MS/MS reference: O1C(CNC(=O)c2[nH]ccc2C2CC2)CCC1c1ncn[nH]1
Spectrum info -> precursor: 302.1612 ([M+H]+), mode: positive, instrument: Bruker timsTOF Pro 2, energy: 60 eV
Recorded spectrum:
strong (>30%): 152.0824 134.0718 108.0559 106.0654 79.0545 77.0388
medium (5-30%): 122.0715 96.0560
Collision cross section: 172.1
